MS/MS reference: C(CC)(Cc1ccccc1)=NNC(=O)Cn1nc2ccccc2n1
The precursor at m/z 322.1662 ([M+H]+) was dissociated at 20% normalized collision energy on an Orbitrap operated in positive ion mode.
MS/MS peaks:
322.166=40 C18H20N5O+
203.118=100 C12H15N2O+
177.077=3 C8H9N4O+
175.123=2 C11H15N2+
146.096=12 C10H12N+
144.081=2 C10H10N+
120.055=6 C6H6N3+
118.065=5 C8H8N+
91.054=11 C7H7+
